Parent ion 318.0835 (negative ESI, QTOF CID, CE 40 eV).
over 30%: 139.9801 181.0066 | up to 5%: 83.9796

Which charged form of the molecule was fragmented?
[M-H]-
Possible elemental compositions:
C14H14FN5OS (+1.5 ppm), C10H22FNO5S2 (-4.9 ppm), C12H18ClN3O5 (-8.5 ppm); 57 CHNOPSFCl formulas within 10 ppm
Which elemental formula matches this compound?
C14H14FN5OS
Tentative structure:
CCC(Sc1nnc2nc(O)c(C)nn12)c1ccc(F)cc1
